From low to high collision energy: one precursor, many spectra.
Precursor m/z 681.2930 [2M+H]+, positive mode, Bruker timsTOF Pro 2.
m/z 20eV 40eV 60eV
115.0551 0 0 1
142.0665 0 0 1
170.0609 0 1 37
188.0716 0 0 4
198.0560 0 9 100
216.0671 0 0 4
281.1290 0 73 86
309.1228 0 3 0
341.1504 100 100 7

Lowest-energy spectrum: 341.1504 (C19H21N2O4+) on top. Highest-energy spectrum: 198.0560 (C12H8NO2+) on top.
Q: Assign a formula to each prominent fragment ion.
341.1504 C19H21N2O4+; 281.1290 C17H17N2O2+; 198.0560 C12H8NO2+; 170.0609 C11H8NO+
Q: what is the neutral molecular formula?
C19H20N2O4
Propose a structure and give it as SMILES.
COC(=O)C1(C)CCCN1C(=O)c1ccc(Oc2ccccc2)cn1
